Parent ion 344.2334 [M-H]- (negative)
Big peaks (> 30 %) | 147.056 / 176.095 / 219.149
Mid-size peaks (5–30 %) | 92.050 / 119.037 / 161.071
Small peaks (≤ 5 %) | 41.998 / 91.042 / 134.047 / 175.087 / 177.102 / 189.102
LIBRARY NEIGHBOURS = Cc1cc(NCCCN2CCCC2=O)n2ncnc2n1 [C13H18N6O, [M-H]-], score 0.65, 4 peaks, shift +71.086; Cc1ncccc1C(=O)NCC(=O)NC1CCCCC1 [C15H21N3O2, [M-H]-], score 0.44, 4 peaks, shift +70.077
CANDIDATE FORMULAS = C15H31F4N3O (+1.0 ppm), C10H29F2N9O2 (-1.6 ppm), C13H28FN9O (+1.7 ppm), C20H31N3O2 (-2.8 ppm), C13H31N9S (-4.7 ppm); 7 CHNOPSFCl formulas within 5 ppm
FORMULA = C20H31N3O2
FRAGMENTS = 219.149 C13H19N2O-; 177.102 C10H13N2O-; 176.095 C10H12N2O-; 161.071 C9H9N2O-; 147.056 C8H7N2O-; 119.037 C7H5NO-; 92.050 C6H6N-; 91.042 C6H5N-
GROUPS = amide; urea; benzene ring
SMILES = CCCN(CCC)C(=O)c1ccc(NC(=O)NC2CCCCC2)cc1
INSTRUMENT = Orbitrap ID-X
COLLISION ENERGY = NCE 60%
